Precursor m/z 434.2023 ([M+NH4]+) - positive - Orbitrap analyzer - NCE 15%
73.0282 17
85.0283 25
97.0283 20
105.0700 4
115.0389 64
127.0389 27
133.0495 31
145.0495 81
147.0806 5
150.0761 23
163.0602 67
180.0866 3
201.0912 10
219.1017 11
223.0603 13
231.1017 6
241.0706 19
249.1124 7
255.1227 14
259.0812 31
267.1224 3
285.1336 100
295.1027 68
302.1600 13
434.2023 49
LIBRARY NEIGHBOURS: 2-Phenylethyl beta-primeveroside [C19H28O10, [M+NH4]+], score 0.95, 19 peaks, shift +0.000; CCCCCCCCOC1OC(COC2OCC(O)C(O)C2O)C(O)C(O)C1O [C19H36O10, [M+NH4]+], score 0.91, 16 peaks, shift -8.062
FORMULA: C19H28O10
PRECURSOR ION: C19H32NO10+
FRAGMENTS: 295.1027 C11H19O9+, 285.1336 C14H21O6+, 145.0495 C6H9O4+
CLASS: Organic oxygen compounds > Organooxygen compounds > Carbohydrates and carbohydrate conjugates
NAME: Phenethyl 2-O-(beta-D-xylopyranosyl)-beta-D-glucopyranoside
SMILES: OCC1OC(OCCc2ccccc2)C(OC2OCC(O)C(O)C2O)C(O)C1O
